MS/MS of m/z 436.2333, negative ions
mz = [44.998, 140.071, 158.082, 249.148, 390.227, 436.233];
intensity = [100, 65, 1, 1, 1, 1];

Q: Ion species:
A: [M+HCOO]-
Q: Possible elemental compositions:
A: C17H34ClN5O3 (+0.2 ppm), C22H33NO5 (-2.0 ppm), C23H37NS2 (-4.2 ppm), C19H34FNO6 (-4.9 ppm); 18 CHNOPSFCl formulas within 5 ppm
Q: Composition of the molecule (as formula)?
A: C22H33NO5
Q: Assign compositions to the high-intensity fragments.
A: 140.071 C7H10NO2-; 44.998 CHO2-
Q: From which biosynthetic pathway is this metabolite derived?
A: Terpenoids; Sesquiterpenoids
Q: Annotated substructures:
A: ester; lactone; amide
Q: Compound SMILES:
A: CC(=O)NC(C(=O)OC1CCC(C)(C)C2CC=C3C(=O)OCC3C12C)C(C)C
Q: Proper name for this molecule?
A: Berkedrimane A
Q: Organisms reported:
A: Penicillium solitum
Q: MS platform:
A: Orbitrap ID-X
Q: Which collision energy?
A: NCE 20%
